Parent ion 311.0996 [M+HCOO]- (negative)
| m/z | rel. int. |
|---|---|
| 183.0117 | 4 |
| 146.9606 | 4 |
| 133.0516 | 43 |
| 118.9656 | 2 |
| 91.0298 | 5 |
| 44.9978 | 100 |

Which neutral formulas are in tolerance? C11H14N4O4 (-0.4 ppm), C13H21Cl2F (+3.6 ppm), C6H14F4N4O3 (+4.5 ppm), C12H15FN4S (+4.7 ppm); 9 CHNOPSFCl formulas within 5 ppm. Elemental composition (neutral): C11H14N4O4. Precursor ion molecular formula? C12H15N4O6-. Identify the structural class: Pyrrolopyrimidine nucleosides and nucleotides. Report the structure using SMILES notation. Nc1ncnc2c1ccn2C1OC(CO)C(O)C1O. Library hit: tubercidin. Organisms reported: Streptomyces tubercidicus, Plectonema radiosum, Hassallia byssoidea, Streptomyces sparsogenes. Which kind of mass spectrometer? Orbitrap ID-X. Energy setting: 60% (normalized).
